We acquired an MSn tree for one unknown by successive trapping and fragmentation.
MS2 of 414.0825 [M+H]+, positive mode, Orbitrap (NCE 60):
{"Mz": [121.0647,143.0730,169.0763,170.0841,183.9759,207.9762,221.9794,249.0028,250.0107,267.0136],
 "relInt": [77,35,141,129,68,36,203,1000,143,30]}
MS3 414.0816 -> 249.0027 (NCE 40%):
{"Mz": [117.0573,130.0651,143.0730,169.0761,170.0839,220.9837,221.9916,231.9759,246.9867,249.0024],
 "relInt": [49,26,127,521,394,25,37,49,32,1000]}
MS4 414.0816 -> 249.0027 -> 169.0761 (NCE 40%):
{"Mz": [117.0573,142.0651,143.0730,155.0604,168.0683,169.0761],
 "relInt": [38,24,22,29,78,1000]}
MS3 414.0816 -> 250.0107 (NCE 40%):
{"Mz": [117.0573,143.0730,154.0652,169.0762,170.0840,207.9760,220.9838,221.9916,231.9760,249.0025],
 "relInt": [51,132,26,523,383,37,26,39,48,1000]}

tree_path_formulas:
C20H21BrN3O2+ -(C9H11NO2)-> C11H10BrN2+ -(BrH)-> C11H9N2+
C20H21BrN3O2+ -(C9H10NO2)-> C11H11BrN2+
{"formula": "C20H20BrN3O2", "smiles": "O=C(NCCc1ccc(O)cc1)C1CCC2=Nc3ccc(Br)cc3CN21", "name": "(Rac)-NMDAR antagonist 1"}
